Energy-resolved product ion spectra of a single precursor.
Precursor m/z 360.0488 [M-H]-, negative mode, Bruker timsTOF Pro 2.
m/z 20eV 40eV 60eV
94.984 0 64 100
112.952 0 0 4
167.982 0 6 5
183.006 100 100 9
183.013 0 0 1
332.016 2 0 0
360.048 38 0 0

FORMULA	C16H15N3O3S2
SMILES	c1cc2c(cc1NC(=O)c1cc3sc(N(C)C)nc3s1)OCCO2
